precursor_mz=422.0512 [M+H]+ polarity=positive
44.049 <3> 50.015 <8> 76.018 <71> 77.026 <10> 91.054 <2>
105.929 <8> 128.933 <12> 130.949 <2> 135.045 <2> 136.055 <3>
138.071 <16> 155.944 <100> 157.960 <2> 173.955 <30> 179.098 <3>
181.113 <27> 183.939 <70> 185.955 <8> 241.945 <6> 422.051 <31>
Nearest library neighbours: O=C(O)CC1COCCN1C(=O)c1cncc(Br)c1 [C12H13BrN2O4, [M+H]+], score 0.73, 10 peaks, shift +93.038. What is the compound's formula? C18H17BrFN3O3. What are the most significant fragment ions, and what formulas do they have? 183.939 C6H3BrNO+; 181.113 C10H14FN2+; 173.955 C5H5BrNO+; 155.944 C5H3BrN+; 76.018 C5H2N+. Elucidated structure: O=C(OCC(=O)N1CCN(c2ccc(F)cc2)CC1)c1cncc(Br)c1. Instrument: Orbitrap ID-X, MSn scans merged into one pseudo-MS2. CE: merged NCE 20/30/40/60.
